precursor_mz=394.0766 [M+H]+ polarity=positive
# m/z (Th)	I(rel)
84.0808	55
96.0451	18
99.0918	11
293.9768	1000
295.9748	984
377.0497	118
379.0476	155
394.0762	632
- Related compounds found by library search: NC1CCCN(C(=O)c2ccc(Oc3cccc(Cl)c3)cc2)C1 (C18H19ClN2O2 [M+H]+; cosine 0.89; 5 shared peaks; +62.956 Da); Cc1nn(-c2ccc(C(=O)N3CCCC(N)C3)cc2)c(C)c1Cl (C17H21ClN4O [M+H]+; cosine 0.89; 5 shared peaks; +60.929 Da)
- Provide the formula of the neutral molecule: C17H20BrN3O3
- Indicative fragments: 84.0808 = tetrahydropyridinium (piperidine type)
- What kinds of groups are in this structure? amide, primary amine, benzene ring, piperidine, aryl bromide
- What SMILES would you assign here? Cc1cc(COc2ccc(C(=O)N3CCC(N)CC3)cc2Br)on1
- Assigned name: 1-{3-bromo-4-[(3-methyl-1,2-oxazol-5-yl)methoxy]benzoyl}piperidin-4-amine
- MS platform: Bruker timsTOF Pro 2
- Energy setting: 20 eV
- Collision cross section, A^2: 188.4
